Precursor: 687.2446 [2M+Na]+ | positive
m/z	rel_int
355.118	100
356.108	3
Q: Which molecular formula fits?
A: C19H16N4O2
Q: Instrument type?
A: Bruker timsTOF Pro 2
Q: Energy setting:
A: 40 eV
Q: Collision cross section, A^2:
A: 247.8
